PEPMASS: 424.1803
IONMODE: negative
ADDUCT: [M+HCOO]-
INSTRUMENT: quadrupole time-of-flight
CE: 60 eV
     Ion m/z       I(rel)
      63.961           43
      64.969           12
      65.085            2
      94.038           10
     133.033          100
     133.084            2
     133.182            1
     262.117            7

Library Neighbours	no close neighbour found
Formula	C20H29NO4S
Fragments	133.033 C5H9O2S-; 64.969 HO2S-; 63.961 O2S-
Smiles	O=S(=O)(CCC(=O)NCc1ccccc1OC1CCCC1)C1CCCC1
